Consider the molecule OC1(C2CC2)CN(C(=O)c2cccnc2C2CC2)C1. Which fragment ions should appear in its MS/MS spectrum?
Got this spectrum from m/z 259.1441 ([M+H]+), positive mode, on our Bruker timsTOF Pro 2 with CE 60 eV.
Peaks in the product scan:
117.058=100 "C8H7N+"
91.055=47
118.066=43 "C8H8N+"
146.061=13 "C9H8NO+"
92.052=9
90.047=9 "C7H6+"
89.039=8 "C7H5+"
78.034=6 "C5H4N+"
129.046=5 "C8H5N2+"
131.062=5 "C8H7N2+"
147.057=4 "C8H7N2O+"
116.050=4 "C8H6N+"
130.066=3 "C9H8N+"
145.053=3 "C9H7NO+"
128.051=3 "C9H6N+"
160.064=3 "C9H8N2O+"
CCS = 163.4
